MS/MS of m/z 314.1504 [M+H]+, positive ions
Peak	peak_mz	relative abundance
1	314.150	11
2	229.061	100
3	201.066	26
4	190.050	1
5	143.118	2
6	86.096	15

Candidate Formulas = C10H19N9OS (-0.7 ppm), C10H25ClN5O2P (-1.0 ppm), C12H22F3N3OS (-1.4 ppm), C17H19N3O3 (+1.5 ppm); 17 CHNOPSFCl formulas within 5 ppm
Formula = C17H19N3O3
Rdbe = 10
Smiles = c1[nH]c2ccccc2c(=O)c1C(=O)NCC(=O)N1CCC(C)C1
Name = 4-hydroxy-N-[2-(3-methylpyrrolidin-1-yl)-2-oxoethyl]quinoline-3-carboxamide
Instrument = Orbitrap ID-X
Collision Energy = NCE 15%
